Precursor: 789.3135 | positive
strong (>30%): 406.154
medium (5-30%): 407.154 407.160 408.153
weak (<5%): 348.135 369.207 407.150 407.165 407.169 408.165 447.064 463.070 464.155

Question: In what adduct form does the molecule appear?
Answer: [2M+Na]+
Question: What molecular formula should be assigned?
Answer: C24H21N3O2
Question: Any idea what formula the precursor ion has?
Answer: C48H42N6NaO4+
Question: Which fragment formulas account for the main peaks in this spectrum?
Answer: 406.154 C24H21N3NaO2+
Question: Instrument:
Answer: Bruker timsTOF Pro 2
Question: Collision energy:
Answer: 40 eV
